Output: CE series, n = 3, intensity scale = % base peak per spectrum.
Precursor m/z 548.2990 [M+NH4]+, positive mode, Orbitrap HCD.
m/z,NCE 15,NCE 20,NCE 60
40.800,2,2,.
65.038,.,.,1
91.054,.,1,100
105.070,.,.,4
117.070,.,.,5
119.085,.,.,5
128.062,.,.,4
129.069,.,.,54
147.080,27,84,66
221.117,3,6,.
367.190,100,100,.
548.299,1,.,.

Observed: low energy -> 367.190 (C23H27O4+) base peak; high energy -> 91.054 (C7H7+) base peak.
Assign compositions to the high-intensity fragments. 367.190 C23H27O4+, 147.080 C10H11O+, 129.069 C10H9+, 91.054 C7H7+
Chemical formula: C33H38O6
Which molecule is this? Glycerol phenylbutyrate
Which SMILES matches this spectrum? C(CC(=O)OCC(COC(=O)CCCc1ccccc1)OC(=O)CCCc1ccccc1)Cc1ccccc1
